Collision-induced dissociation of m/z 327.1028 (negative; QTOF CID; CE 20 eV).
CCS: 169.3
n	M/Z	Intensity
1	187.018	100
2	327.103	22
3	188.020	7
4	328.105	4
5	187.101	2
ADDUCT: [M-H]-
FORMULA: C14H20N2O5S
FRAGMENTS: 187.018 C6H7N2O3S-
NAME: 2-[1-(5-methoxypyridine-3-sulfonamido)cyclohexyl]acetic acid
SMILES: COc1cncc(S(=O)(=O)NC2(CC(=O)O)CCCCC2)c1
